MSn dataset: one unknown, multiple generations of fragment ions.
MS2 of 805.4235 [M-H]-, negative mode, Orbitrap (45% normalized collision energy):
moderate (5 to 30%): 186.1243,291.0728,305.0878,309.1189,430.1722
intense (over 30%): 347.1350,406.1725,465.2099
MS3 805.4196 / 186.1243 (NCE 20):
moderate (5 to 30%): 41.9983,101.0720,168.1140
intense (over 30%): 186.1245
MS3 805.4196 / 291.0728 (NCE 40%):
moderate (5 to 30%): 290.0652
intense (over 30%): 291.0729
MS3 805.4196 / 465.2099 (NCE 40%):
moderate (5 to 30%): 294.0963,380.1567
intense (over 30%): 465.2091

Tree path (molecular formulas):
C42H55F2N8O6-, minus C34H39F2N5O4 gives C8H16N3O2-
1. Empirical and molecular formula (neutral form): C42H56F2N8O6
2. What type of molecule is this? Amino acids, peptides, and analogues
3. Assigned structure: CCC(NC(=O)C(C)NC)C(=O)N1CC(O)CC1Cc1c(-c2[nH]c3cc(F)ccc3c2CC2CC(O)CN2C(=O)C(CC)NC(=O)C(C)NC)[nH]c2cc(F)ccc12
4. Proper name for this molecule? Birinapant
